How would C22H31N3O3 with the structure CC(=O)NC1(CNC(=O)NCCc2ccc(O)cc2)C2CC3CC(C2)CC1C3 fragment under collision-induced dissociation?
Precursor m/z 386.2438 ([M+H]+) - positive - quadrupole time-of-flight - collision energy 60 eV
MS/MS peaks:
164.1443 : 100 "C11H18N+"
121.0654 : 67 "C8H9O+"
207.1504 : 67 "C12H19N2O+"
119.0861 : 27 "C9H11+"
91.0552 : 27 "C7H7+"
190.1232 : 19 "C12H16NO+"
147.1173 : 18 "C11H15+"
105.0705 : 15 "C8H9+"
CCS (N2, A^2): 186.5
